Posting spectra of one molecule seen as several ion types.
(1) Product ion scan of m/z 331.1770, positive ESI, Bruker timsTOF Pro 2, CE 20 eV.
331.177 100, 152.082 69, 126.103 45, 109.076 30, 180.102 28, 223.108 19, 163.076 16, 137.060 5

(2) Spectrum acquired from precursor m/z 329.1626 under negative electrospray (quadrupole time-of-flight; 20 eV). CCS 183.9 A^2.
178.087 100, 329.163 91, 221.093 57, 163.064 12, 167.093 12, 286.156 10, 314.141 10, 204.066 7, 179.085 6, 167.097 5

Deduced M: 330.1697 from 331.1770 as [M+H]+, 330.1699 from 329.1626 as [M-H]-.
Formula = C17H22N4O3
Fragments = from the [M+H]+ precursor, 223.108 C11H15N2O3+; 180.102 C10H14NO2+; 152.082 C7H10N3O+; 126.103 C6H12N3+; 109.076 C6H9N2+
Name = 1-(8-methoxy-3,4-dihydro-2H-1-benzopyran-3-yl)-3-[2-(1-methyl-1H-pyrazol-5-yl)ethyl]urea
Smiles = c1ccc2c(c1OC)OCC(NC(=O)NCCc1ccnn1C)C2
